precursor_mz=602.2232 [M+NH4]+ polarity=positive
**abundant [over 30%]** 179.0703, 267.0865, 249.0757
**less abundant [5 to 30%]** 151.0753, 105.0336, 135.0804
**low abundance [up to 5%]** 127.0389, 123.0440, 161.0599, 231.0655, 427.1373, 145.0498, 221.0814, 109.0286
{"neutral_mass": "584.1894", "formula": "C30H32O12", "fragments": "267.0865 C13H15O6+; 249.0757 C13H13O5+; 179.0703 C10H11O3+; 151.0753 C9H11O2+; 135.0804 C9H11O+; 127.0389 C6H7O3+; 123.0440 C7H7O2+; 105.0336 C7H5O+", "smiles": "CC12CC3(O)OC(O1)C1(COC(=O)c4ccccc4)C3CC21OC1OC(COC(=O)c2ccccc2)C(O)C(O)C1O", "name": "Benzoylpaeoniflorin", "main_genus": "Paeonia", "instrument": "Orbitrap ID-X", "collision_energy": "15% (normalized)"}
